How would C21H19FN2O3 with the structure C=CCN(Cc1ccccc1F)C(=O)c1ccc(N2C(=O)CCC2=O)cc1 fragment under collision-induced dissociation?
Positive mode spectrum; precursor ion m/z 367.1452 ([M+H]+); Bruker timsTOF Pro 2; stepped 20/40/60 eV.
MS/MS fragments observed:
up to 5%	120.045 [C7H6NO+] / 174.055 [C10H8NO2+]
5 to 30%	83.029 / 132.044 [C8H6NO+]
over 30%	109.045 [C7H6F+] / 367.146 [C21H20FN2O3+] / 202.051 [C11H8NO3+]
CCS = 189.3
